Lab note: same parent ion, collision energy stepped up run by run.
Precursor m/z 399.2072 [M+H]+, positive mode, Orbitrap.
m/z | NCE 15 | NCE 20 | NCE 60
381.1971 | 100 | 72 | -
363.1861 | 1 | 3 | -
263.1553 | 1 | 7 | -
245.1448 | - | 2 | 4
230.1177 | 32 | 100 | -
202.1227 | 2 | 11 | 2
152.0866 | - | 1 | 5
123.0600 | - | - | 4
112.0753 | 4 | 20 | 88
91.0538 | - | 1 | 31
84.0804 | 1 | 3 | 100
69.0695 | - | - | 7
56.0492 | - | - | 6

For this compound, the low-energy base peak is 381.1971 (C23H26FN2O2+) and the high-energy base peak is 84.0804 (C5H10N+).
1. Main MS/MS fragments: 381.1971 C23H26FN2O2+; 230.1177 C14H16NO2+; 202.1227 C13H16NO+; 112.0753 C6H10NO+; 91.0538 C7H7+; 84.0804 C5H10N+
2. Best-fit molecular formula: C23H27FN2O3
3. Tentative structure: CC(O)(CNC(=O)C1CCCN(C(=O)Cc2ccccc2)C1)c1ccc(F)cc1
